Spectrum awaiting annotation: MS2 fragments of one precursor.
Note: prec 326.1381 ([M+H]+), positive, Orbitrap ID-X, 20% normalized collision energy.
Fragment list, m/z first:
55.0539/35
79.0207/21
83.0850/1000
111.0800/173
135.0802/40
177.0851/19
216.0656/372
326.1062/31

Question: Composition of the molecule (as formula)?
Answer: C19H19NO4
Question: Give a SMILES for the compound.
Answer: O=C(OCc1cc(-c2cc3ccccc3o2)on1)C1CCCCC1
